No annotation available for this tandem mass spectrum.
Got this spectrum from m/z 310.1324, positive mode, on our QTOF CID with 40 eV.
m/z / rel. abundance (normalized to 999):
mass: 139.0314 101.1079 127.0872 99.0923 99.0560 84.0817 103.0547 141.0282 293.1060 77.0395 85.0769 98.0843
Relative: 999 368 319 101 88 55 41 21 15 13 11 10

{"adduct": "[M+H]+", "neutral_mass": "309.1244", "precursor_ion": "C15H21ClN3O2+", "fragments": "139.0314 C8H8Cl+, 127.0872 C6H11N2O+, 101.1079 C5H13N2+, 99.0923 C5H11N2+, 99.0560 C4H7N2O+", "formula": "C15H20ClN3O2", "rdbe": "7", "groups": "amide, urea, benzene ring, aryl chloride", "smiles": "Cc1cccc(CC(=O)N2CCCN(C(N)=O)CC2)c1Cl"}
